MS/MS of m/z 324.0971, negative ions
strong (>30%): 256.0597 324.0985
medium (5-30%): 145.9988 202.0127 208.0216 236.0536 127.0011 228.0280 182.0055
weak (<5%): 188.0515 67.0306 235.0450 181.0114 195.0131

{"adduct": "[M-H]-", "neutral_mass": "325.1038", "formula": "C15H14F3N3O2", "rdbe": "9", "smiles": "O=C(c1cc(F)c(F)c(O)c1F)N1CCCC(n2cccn2)C1", "instrument": "Bruker timsTOF Pro 2", "collision_energy": "40 eV", "ccs": "170.1"}
